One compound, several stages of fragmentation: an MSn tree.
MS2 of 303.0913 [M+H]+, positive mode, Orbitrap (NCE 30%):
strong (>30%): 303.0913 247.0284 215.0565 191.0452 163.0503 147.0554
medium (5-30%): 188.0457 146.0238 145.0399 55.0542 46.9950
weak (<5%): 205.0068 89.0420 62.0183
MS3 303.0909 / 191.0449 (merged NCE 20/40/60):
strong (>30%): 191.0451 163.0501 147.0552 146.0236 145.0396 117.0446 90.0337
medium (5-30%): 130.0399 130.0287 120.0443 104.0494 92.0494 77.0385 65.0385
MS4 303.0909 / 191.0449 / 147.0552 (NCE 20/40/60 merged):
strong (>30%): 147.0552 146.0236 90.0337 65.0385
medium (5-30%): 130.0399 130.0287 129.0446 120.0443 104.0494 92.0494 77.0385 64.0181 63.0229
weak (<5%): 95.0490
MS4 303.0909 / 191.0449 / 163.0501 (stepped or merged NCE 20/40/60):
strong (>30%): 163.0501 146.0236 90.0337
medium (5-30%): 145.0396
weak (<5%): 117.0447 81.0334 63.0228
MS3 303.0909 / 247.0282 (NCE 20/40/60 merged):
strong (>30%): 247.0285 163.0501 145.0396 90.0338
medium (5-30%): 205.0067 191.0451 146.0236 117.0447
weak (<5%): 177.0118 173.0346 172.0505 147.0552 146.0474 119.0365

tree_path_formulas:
C14H15N4O2S+, minus C4H8 gives C10H7N4O2S+
Which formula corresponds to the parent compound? C14H14N4O2S. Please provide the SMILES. CCCCSc1nc(=O)c2nc3ccccc3c(=O)n2[nH]1.
